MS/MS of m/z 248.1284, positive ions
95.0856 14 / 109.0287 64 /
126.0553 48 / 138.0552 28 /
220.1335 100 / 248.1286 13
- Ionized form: [M+H-H2O]+
- Possible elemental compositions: C14H19NO4 (+1.1 ppm), C9H20ClN5O2 (+4.3 ppm), C15H20FNS (+6.2 ppm); 12 CHNOPSFCl formulas within 10 ppm
- What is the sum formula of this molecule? C14H19NO4
- Neutral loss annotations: CO (carbon monoxide) to 220.1335
- Candidate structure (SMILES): Cc1ccc(C(=O)NCC2(C(=O)O)CCCCC2)o1
- MS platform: Bruker timsTOF Pro 2
- CE: 20 eV
- CCS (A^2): 155.8
